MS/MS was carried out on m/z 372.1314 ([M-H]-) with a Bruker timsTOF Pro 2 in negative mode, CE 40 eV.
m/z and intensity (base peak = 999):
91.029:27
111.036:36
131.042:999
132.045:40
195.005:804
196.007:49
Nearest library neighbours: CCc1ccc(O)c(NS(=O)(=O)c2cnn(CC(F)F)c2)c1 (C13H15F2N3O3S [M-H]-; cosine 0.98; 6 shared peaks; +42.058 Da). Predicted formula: C15H21F2N5O2S. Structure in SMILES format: O=S(=O)(Nc1cc(C2CCCCCC2)[nH]n1)c1cnn(CC(F)F)c1.
